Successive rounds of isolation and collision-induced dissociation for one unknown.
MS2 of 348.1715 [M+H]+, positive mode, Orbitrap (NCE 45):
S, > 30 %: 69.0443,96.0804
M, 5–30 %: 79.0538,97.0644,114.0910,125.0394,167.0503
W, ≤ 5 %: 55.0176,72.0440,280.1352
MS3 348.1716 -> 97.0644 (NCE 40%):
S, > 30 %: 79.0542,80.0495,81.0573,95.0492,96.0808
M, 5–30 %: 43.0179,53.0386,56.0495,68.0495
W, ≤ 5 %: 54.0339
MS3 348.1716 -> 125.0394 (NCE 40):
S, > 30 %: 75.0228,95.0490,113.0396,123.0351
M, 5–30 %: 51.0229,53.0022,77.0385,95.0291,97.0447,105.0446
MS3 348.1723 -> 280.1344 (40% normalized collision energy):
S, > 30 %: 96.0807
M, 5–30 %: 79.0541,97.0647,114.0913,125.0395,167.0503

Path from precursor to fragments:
C18H23FN3O3+ -(C12H14FN3O2)-> C6H9O+
C18H23FN3O3+ -(C11H17N3O2)-> C7H6FO+
C18H23FN3O3+ -(C3H4N2)-> C15H19FNO3+
- Formula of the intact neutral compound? C18H22FN3O3
- Structure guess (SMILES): c1cn(CC2CC(O)C(NC(=O)CCOc3ccccc3F)C2)cn1
